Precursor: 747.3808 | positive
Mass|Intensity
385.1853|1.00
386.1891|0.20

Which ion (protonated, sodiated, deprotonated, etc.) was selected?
[2M+Na]+
Determine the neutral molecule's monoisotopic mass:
362.1954
What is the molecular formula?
C18H26N4O4
Instrument:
Bruker timsTOF Pro 2
CE:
20/40/60 eV combined
Collision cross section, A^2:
272.8
